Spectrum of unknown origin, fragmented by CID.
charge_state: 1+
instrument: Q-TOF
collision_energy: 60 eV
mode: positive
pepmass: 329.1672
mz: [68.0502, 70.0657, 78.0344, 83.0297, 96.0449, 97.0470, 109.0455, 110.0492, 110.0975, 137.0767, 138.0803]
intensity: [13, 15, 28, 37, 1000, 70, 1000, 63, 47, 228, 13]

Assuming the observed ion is [M+H]+, M is 329.1672 - 1.0073 = 328.1599 Da.
Taking C19H21FN2O2 from the 42 candidates at 10 ppm (+3.7 ppm error, RDBE 10).
Product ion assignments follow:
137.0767 C9H10F+, loss of C10H12N2O2
110.0975 C7H12N+, loss of C12H10FNO2
109.0455 C7H6F+, loss of C12H16N2O2; fluorobenzyl
96.0449 C5H6NO+, loss of C14H16FNO
Pieces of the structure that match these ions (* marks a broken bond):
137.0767 *C(C)(C)c1ccc(F)cc1
96.0449 *Oc1cccnc1
Confirmed: C1(Oc2cccnc2)CCN(C(=O)C(C)(C)c2ccc(F)cc2)C1 (C19H21FN2O2).
